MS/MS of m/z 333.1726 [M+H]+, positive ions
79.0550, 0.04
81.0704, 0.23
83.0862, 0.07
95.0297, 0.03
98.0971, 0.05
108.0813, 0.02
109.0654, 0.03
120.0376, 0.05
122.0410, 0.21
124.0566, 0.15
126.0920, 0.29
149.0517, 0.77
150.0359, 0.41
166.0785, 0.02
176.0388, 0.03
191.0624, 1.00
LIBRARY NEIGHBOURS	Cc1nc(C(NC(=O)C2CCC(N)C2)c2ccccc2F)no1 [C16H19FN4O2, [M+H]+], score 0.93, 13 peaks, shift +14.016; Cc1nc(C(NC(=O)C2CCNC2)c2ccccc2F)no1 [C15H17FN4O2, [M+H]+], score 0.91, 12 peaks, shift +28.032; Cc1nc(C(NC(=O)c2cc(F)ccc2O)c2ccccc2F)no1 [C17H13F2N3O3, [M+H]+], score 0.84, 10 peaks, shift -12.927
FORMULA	C17H21FN4O2
FRAGMENTS	191.0624 C10H8FN2O+; 150.0359 C8H5FNO+; 149.0517 C8H6FN2+
SMILES	n1oc(C)nc1C(NC(=O)C1CCCC(N)C1)c1ccccc1F
INSTRUMENT	Bruker timsTOF Pro 2
COLLISION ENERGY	40 eV
CCS	182.1
